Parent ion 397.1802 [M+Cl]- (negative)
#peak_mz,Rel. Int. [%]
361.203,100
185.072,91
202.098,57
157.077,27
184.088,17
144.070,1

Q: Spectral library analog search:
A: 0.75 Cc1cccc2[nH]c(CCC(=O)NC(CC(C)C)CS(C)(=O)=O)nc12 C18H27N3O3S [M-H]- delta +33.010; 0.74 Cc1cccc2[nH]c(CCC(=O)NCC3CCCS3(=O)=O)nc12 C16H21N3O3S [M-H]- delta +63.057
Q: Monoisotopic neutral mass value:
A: 362.2107
Q: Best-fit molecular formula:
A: C22H26N4O
Q: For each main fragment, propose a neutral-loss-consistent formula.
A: 361.203 C22H25N4O-, 202.098 C11H12N3O-, 185.072 C11H9N2O-, 184.088 C11H10N3-, 157.077 C10H9N2-
Q: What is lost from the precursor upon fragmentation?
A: ClH (hydrogen chloride) to 361.203
Q: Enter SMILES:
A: CN1CCC(CNC(=O)CCc2nc3c(C)cccc3[nH]2)c2ccccc21
Q: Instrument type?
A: Bruker timsTOF Pro 2
Q: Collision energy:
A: 40 eV
Q: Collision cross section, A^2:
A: 199.5
